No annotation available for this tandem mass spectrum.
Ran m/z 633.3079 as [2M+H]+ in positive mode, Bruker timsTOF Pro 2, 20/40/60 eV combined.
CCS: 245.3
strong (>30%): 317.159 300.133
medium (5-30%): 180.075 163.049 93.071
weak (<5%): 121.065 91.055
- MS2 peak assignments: 317.159 C14H20F3N4O+, 180.075 C6H9F3N3+, 91.055 C7H7+
- Write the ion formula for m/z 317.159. C14H20F3N4O+
- Molecular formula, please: C14H19F3N4O
- What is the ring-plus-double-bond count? 6
- 2D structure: Cn1nc(CNC(=O)C2CC3CC(N)C3C2)cc1C(F)(F)F
- Name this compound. 6-amino-N-{[1-methyl-5-(trifluoromethyl)-1H-pyrazol-3-yl]methyl}bicyclo[3.2.0]heptane-3-carboxamide
